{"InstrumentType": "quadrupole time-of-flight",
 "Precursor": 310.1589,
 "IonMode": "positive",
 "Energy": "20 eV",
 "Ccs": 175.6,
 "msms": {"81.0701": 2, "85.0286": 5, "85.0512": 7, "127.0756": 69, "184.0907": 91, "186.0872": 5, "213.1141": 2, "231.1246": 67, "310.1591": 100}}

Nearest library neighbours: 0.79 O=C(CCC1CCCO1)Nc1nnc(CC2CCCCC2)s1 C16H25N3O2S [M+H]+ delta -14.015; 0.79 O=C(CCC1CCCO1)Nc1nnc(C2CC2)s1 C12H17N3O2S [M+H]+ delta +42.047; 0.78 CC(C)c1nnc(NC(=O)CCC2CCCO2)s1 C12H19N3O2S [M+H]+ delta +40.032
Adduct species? [M+H]+
Provide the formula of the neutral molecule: C15H23N3O2S
What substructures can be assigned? amide
Canonical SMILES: O=C(CCC1CCCO1)Nc1nnc(C2CCCCC2)s1
Annotated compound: N-(5-cyclohexyl-1,3,4-thiadiazol-2-yl)-3-(oxolan-2-yl)propanamide
